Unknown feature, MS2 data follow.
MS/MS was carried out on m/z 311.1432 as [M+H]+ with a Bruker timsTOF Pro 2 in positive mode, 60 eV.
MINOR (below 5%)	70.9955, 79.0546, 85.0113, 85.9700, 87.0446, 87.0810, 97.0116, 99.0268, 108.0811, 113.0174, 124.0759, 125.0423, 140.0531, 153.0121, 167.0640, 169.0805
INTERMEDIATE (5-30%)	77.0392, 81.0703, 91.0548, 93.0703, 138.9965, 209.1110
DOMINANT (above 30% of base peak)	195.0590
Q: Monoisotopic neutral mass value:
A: 310.1351
Q: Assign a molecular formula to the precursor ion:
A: C15H23N2O3S+
Q: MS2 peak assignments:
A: 209.1110 C11H17N2S+, 195.0590 C9H11N2OS+, 138.9965 C5H3N2OS+, 81.0703 C6H9+, 77.0392 C6H5+
Q: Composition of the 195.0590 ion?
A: C9H11N2OS+
Q: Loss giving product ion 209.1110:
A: C4H6O3
Q: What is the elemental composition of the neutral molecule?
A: C15H22N2O3S
Q: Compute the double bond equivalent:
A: 6
Q: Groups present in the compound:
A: ester, amide, thiazole
Q: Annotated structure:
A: C1CCCCc2nc(NC(=O)C(C)(C)C(=O)OCC)sc21
Q: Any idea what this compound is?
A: ethyl 2-({4H,5H,6H,7H,8H-cyclohepta[d][1,3]thiazol-2-yl}carbamoyl)-2,2-dimethylacetate
